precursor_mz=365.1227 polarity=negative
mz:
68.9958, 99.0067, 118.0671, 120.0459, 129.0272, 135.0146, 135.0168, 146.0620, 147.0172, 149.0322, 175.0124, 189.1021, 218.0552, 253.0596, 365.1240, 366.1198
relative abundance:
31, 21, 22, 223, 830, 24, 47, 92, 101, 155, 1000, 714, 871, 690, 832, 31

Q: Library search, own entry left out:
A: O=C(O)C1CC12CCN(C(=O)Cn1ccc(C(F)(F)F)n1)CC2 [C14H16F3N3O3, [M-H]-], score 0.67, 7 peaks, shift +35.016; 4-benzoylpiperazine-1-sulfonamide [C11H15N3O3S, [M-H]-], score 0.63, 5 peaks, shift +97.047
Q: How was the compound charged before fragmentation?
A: [M-H]-
Q: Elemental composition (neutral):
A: C17H17F3N4O2
Q: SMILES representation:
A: O=C(Cn1ccc(C(F)(F)F)n1)N1CCN(C(=O)c2ccccc2)CC1
Q: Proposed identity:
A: 1-(4-benzoylpiperazin-1-yl)-2-[3-(trifluoromethyl)-1H-pyrazol-1-yl]ethan-1-one
Q: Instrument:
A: Bruker timsTOF Pro 2
Q: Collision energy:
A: 20/40/60 eV combined
Q: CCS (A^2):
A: 189.9
